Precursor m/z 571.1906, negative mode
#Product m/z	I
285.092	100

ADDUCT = [2M-H]-
FORMULA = C12H18N2O4S
INSTRUMENT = Bruker timsTOF Pro 2
COLLISION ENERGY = 20 eV
CCS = 238.0
